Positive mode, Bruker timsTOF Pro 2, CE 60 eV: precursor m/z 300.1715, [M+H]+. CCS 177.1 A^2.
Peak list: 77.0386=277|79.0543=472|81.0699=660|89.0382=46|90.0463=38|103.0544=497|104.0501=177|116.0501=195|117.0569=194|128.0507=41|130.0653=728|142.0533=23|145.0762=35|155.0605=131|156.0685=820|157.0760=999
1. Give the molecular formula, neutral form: C17H21N3O2
2. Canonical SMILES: O=C(NCc1nccn1-c1ccccc1)C1CCC(O)CC1
